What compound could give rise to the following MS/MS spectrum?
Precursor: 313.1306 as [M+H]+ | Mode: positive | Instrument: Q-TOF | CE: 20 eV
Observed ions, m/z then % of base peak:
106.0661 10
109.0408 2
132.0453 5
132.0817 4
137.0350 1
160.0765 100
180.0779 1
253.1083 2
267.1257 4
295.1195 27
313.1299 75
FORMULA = C16H16N4O3
GROUPS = amide, lactam, methoxy, benzene ring
SMILES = COc1cncc(C(=O)NC2CCN(c3ccccc3)C2=O)n1
